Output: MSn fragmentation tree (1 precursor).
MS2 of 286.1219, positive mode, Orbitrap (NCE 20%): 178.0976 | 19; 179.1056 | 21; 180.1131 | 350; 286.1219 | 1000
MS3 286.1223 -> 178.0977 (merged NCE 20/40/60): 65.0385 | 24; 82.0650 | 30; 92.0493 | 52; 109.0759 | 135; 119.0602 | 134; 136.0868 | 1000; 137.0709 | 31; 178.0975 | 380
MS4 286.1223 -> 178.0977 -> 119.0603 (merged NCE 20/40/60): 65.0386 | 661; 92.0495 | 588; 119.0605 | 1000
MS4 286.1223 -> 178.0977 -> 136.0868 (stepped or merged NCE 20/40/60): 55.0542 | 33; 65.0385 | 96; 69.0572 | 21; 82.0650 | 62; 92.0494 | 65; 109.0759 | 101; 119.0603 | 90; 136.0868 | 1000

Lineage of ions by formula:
C12H20N3O3S+ -(C3H8O2S)-> C9H12N3O+ -(C2H5NO)-> C7H7N2+
C12H20N3O3S+ -(C3H8O2S)-> C9H12N3O+ -(C2H2O)-> C7H10N3+
Q: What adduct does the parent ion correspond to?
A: [M+H]+
Q: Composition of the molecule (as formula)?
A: C12H19N3O3S
Q: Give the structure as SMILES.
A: CC(C)S(=O)(=O)CC(=O)Nc1c2c(nn1C)CCC2
